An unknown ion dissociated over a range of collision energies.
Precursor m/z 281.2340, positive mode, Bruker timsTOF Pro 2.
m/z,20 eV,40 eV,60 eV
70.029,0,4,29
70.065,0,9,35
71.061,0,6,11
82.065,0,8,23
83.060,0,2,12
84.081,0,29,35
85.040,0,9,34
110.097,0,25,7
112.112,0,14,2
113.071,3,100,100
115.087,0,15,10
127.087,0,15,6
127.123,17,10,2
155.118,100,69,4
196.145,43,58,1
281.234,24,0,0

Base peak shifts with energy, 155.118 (C8H15N2O+) first, then 113.071 (C5H9N2O+) at the top of the ramp.
Ionized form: [M+H]+
Based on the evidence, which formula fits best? C15H28N4O
SMILES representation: CCN(CCNC(=O)N1CCN(C2CC2)CC1)C1CC1
